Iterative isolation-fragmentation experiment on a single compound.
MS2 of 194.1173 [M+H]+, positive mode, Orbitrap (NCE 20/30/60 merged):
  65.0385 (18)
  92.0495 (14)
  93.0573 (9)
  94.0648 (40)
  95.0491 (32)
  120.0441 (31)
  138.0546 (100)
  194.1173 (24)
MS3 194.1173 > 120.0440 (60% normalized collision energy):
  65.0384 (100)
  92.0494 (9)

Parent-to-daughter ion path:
C11H16NO2+ -(C4H10O)-> C7H6NO+
{"formula": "C11H15NO2", "class": "Benzoic acids and derivatives", "name": "Butyl 4-aminobenzoate", "smiles": "Nc1ccc(C(=O)OCCCC)cc1"}
